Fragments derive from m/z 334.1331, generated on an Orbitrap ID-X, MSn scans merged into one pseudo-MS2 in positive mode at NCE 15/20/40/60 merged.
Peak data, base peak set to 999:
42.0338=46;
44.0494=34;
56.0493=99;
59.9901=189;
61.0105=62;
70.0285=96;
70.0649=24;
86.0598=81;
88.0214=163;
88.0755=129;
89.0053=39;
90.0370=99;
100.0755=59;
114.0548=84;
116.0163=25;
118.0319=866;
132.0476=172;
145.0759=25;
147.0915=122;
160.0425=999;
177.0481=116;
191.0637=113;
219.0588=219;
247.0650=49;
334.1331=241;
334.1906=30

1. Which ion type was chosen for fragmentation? [M+H]+
2. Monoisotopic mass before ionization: 333.1259
3. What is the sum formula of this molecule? C15H19N5O2S
4. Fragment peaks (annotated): 160.0425 C6H10NO2S+; 118.0319 C4H8NOS+; 59.9901 CH2NS+
5. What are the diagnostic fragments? 100.0755 = methylene-morpholinium
6. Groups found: amide, thioether, benzene ring, morpholine
7. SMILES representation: Cc1cccc(C)c1-n1nnnc1SCC(=O)N1CCOCC1
8. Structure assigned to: 4-({[1-(2,6-dimethylphenyl)-1H-tetraazol-5-yl]thio}acetyl)morpholine
